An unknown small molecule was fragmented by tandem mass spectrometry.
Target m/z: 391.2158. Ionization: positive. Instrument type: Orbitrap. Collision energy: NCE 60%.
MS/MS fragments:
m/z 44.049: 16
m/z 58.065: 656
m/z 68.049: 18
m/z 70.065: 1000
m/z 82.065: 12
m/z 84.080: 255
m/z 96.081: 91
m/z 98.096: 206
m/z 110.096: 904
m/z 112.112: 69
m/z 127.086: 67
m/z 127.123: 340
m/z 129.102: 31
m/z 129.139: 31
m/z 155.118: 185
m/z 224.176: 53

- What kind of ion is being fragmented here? [M+H]+
- m/z 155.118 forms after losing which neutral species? C12H16N2OS
- Candidate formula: C20H30N4O2S
- SMILES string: O=C(NCC1CCCN(CC(=O)N2CCc3sccc3C2)C1)C1CCCN1
